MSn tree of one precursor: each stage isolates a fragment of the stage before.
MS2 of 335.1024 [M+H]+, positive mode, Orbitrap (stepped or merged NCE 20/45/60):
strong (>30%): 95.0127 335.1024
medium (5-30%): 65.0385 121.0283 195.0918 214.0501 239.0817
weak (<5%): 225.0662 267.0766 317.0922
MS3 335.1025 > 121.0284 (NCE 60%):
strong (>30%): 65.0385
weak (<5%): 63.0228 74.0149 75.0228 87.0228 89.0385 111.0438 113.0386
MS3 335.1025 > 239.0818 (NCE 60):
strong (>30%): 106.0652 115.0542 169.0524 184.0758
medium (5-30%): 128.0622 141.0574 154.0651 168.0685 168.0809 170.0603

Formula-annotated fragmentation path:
C19H15N2O4+ -(C12H10N2O2)-> C7H5O2+
C19H15N2O4+ -(C5H4O2)-> C14H11N2O2+
- Formula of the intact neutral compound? C19H14N2O4
- Structure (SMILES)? c1coc(C(=O)Nc2ccc3c(c2)C(=O)N(C)c2ccccc2O3)c1
